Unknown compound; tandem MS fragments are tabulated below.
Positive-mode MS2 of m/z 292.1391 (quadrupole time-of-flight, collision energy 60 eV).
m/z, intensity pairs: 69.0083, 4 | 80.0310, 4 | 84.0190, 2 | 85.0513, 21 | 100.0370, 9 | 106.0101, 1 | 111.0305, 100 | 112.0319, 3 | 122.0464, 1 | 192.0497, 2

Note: [M+H]+ assumed; M = 292.1391 - 1.0073 = 291.1318 Da.
Even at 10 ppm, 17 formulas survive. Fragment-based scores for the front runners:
C8H18ClN9O -1.6 ppm, 94%
C9H21F3N3O2P -1.8 ppm, 94%
C11H16F3N5O +3.9 ppm, 100%
C13H17N5O3 -4.5 ppm, 97%
C10H18FN5O4 -8.4 ppm, 95%
Annotation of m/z 80.0310 as C2H4F2N+ requires C11H16F3N5O; C13H17N5O3 cannot supply it.
Looks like C11H16F3N5O is the answer: fragments fit, +3.9 ppm, RDBE 5.
Observed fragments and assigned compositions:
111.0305 C3H3N4O+, loss of C8H14F3N
100.0370 C2H5F3N+, loss of C9H12N4O
85.0513 C2H5N4+, loss of C9H12F3NO
80.0310 C2H4F2N+, loss of C9H13FN4O
69.0083 C2HN2O+, loss of C9H16F3N3
Fragment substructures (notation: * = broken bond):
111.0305 *C(=O)Nc1ncn(*)n1
100.0370 *NCC(F)(F)F
85.0513 *Nc1ncn(*)n1
69.0083 *CNC(=O)N*
The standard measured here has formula C11H16F3N5O and structure O=C(NCC(F)(F)F)Nc1ncn(C2CCCCC2)n1.
